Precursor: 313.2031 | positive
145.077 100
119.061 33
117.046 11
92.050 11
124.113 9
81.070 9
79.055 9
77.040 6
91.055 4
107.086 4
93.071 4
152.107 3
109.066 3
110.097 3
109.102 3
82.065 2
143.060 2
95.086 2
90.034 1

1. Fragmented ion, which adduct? [M+H]+
2. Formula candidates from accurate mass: C18H24N4O (+2.6 ppm), C14H30ClFN2O2 (-6.9 ppm), C15H28N4OS (-8.2 ppm); 19 CHNOPSFCl formulas within 10 ppm
3. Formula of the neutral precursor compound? C18H24N4O
4. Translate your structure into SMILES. Cc1cccc2nc(CNC(=O)CC3CC4CCC(C3)N4)cn12
5. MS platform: Bruker timsTOF Pro 2
6. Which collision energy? 60 eV
7. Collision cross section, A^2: 181.8
